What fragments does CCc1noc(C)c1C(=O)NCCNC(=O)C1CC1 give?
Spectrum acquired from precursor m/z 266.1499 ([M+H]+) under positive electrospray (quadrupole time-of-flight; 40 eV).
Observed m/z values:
68.013	100
69.034	29
96.045	81
109.040	5
111.055	16
111.092	16
112.040	9
112.076	30
138.056	27
153.066	61
181.098	26
CCS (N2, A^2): 165.1
